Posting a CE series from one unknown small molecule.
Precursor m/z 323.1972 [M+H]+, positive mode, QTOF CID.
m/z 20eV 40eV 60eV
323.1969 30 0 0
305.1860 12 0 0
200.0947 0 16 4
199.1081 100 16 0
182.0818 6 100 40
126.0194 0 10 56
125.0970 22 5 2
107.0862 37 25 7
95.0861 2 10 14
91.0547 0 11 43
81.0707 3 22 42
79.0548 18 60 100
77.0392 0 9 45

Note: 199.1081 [C9H15N2O3+] is the top peak at low CE, replaced by 79.0548 [C6H7+] once the energy is high.
1. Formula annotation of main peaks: 305.1860 C17H25N2O3+, 200.0947 C12H12N2O+, 199.1081 C9H15N2O3+, 182.0818 C9H12NO3+, 126.0194 C5H4NO3+, 125.0970 C8H13O+, 107.0862 C8H11+, 95.0861 C7H11+
2. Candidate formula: C17H26N2O4
3. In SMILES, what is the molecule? CC(C)(C)OCc1cc(C(=O)NC2CCOC23CCCC3)no1
